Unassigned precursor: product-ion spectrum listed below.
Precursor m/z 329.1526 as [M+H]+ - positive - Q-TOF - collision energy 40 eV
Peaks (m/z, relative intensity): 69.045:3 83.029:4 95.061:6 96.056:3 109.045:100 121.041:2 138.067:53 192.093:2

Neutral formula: C16H17FN6O. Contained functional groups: urea, benzene ring, pyrazole, aryl fluoride. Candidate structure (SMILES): C(c1ccc(F)cc1)n1nccc1NC(=O)Nc1c(C)n[nH]c1C. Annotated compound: 3-(3,5-dimethyl-1H-pyrazol-4-yl)-1-{1-[(4-fluorophenyl)methyl]-1H-pyrazol-5-yl}urea.
